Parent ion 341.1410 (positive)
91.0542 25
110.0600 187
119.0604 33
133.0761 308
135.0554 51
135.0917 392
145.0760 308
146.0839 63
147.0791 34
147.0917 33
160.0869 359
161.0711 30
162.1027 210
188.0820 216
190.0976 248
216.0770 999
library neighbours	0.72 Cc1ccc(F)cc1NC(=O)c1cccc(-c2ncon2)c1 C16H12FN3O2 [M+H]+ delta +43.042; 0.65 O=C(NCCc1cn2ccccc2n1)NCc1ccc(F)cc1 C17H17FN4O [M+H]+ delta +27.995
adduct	[M+H]+
neutral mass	340.1336
candidate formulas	C10H19ClF2N8O (-0.3 ppm), C18H17FN4O2 (+0.5 ppm), C15H26F2O2S2 (-1.5 ppm); 29 CHNOPSFCl formulas within 5 ppm
formula	C18H17FN4O2
fragments	216.0770 C11H10N3O2+, 160.0869 C9H10N3+, 133.0761 C8H9N2+
smiles	Cc1ccn2c(=O)c(NC(=O)Nc3ccc(C)c(F)c3)c(C)nc2c1
instrument	Orbitrap ID-X
collision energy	60% (normalized)
